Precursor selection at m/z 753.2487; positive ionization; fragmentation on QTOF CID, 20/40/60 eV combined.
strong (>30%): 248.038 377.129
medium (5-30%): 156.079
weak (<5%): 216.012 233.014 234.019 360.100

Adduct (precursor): [2M+H]+. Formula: C17H20N4O4S. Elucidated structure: COc1cc(C(=O)N2CCC(NC(N)=O)C2)ccc1OCc1cscn1.
